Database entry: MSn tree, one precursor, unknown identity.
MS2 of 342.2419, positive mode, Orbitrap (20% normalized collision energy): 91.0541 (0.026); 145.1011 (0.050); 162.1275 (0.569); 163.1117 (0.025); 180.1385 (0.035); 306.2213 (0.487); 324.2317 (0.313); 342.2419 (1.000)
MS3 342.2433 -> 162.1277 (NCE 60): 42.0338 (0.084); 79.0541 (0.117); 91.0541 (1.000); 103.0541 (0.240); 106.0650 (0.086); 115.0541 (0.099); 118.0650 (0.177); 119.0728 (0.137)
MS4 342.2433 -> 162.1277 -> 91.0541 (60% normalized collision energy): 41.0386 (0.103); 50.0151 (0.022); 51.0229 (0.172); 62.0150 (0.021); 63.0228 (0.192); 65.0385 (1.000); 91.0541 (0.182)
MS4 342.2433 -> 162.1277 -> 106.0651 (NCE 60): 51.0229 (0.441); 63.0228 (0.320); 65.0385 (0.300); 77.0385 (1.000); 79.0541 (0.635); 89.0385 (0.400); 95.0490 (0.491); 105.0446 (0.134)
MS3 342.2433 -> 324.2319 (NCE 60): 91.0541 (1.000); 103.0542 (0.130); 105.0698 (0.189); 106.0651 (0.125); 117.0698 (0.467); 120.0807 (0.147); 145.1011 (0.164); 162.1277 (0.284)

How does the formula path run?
C22H32NO2+ -(C11H16O2)-> C11H16N+ -(C4H9N)-> C7H7+
C22H32NO2+ -(C11H16O2)-> C11H16N+ -(C4H8)-> C7H8N+
C22H32NO2+ -(H2O)-> C22H30NO+
1. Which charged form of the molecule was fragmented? [M+H]+
2. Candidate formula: C22H31NO2
3. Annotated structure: CCCC(NC(CCC)C(O)c1ccccc1)C(O)c1ccccc1
